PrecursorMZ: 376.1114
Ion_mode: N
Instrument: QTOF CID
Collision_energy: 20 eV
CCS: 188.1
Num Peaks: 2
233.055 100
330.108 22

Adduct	[M+HCOO]-
Neutral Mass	331.1144
Formula	C14H16F3N3O3
Fragments	330.108 C14H15F3N3O3-, 233.055 C9H8F3N2O2-
Smiles	CN1CC(NC(=O)NCc2ccc(OC(F)F)c(F)c2)CC1=O
Name	1-{[4-(difluoromethoxy)-3-fluorophenyl]methyl}-3-[(3S)-1-methyl-5-oxopyrrolidin-3-yl]urea
